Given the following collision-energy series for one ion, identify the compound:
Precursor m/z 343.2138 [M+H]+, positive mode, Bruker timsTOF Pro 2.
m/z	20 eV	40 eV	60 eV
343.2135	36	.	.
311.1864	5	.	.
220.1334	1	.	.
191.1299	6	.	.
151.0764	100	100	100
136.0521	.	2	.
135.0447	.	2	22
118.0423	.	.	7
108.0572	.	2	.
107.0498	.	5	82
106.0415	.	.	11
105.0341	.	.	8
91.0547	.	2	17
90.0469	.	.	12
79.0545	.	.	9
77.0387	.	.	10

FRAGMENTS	151.0764 C9H11O2+, 135.0447 C8H7O2+, 107.0498 C7H7O+, 106.0415 C5H4N3+, 91.0547 C7H7+, 90.0469 C7H6+
FORMULA	C19H26N4O2
SMILES	COc1ccc(CN2CCCC2c2ccc(N(C)C)nn2)cc1OC
NAME	6-{1-[(3,4-dimethoxyphenyl)methyl]pyrrolidin-2-yl}-N,N-dimethylpyridazin-3-amine
